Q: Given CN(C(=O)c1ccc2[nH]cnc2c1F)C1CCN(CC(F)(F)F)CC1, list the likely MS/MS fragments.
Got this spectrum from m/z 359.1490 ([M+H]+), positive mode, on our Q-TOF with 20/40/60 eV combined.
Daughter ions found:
(108.0246) 7
(110.0212) 4 C3H3F3N+
(112.0373) 3 C3H5F3N+
(135.0356) 24 C7H4FN2+
(138.0524) 5 C5H7F3N+
(163.0307) 100 C8H4FN2O+
(166.0843) 68 C7H11F3N+
(359.1501) 32 C16H19F4N4O+
